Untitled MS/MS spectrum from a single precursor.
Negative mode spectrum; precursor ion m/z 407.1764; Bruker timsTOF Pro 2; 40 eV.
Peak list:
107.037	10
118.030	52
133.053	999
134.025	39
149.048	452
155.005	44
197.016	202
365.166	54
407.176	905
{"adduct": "[M-H]-", "formula": "C19H28N4O4S", "smiles": "CC(=O)Nc1ccc(S(=O)(=O)N2CCN(C(=O)N3CCC(C)CC3)CC2)cc1"}
